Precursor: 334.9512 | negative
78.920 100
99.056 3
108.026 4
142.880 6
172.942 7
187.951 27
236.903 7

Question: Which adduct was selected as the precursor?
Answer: [M-H]-
Question: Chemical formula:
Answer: C10H10BrFN2O3S
Question: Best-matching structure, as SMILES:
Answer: NC(=O)C1(NS(=O)(=O)c2cc(F)ccc2Br)CC1
Question: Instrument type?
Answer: Bruker timsTOF Pro 2
Question: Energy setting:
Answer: 40 eV
Question: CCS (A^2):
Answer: 155.7
